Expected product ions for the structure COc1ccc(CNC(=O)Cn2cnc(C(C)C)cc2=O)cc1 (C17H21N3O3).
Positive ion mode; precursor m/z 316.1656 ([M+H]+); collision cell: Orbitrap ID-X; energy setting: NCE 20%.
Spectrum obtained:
121.064 : 9
139.086 : 2
163.039 : 3
316.164 : 100
